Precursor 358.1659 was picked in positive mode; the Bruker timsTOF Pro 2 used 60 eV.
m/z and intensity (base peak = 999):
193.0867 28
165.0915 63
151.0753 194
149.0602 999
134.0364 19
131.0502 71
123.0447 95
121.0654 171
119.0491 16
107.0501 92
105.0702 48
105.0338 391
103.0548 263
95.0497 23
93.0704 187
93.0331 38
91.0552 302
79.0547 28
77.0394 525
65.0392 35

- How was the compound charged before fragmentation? [M+H]+
- Composition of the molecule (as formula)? C20H23NO5
- Inferred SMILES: COc1cc(CCC(=O)NCc2ccc3c(c2)OCCO3)cc(OC)c1
- Name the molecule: N-[(2,3-dihydro-1,4-benzodioxin-6-yl)methyl]-3-(3,5-dimethoxyphenyl)propanamide
